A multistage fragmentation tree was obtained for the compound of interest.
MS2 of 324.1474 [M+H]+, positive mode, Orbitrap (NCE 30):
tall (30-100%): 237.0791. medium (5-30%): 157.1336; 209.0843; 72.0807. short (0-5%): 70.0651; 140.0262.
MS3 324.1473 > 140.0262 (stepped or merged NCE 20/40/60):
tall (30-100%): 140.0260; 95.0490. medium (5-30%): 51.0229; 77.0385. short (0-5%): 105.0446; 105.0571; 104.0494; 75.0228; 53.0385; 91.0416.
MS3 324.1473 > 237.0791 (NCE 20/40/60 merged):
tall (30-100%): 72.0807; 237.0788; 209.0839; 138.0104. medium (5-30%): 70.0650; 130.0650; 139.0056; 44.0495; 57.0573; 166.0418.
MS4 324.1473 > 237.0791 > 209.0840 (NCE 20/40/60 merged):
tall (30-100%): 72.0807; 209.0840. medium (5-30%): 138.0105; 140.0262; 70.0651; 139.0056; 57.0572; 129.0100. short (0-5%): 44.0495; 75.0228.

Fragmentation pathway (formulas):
C16H23ClN3O2+ -(C9H16N2O2)-> C7H7ClN+
C16H23ClN3O2+ -(C4H9NO)-> C12H14ClN2O+ -(CO)-> C11H14ClN2+
Formula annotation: C16H22ClN3O2
Identity: 2-{[1-(2-chlorophenyl)-2-oxopyrrolidin-3-yl](methyl)amino}-N-(propan-2-yl)acetamide
Enter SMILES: CC(C)NC(=O)CN(C)C1CCN(c2ccccc2Cl)C1=O
